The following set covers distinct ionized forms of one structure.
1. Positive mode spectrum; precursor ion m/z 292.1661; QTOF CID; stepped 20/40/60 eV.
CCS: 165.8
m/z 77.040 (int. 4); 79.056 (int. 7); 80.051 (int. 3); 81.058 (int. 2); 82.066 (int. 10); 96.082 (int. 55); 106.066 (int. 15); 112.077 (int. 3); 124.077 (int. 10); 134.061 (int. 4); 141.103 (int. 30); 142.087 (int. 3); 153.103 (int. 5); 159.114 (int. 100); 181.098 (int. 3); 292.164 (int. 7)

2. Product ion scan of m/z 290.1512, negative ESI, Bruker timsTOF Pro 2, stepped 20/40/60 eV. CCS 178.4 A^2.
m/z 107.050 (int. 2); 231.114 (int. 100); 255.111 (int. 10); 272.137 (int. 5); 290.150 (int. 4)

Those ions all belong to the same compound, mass 291.1588 from 292.1661 as [M+H]+, 291.1585 from 290.1512 as [M-H]-.
Q: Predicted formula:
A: C15H21N3O3
Q: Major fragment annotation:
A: from the [M-H]- precursor, 272.137 C15H18N3O2-; 255.111 C15H15N2O2-; 231.114 C13H15N2O2-
Q: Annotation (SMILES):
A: NC(=O)CC1(O)CCCN(C(=O)c2[nH]ccc2C2CC2)C1
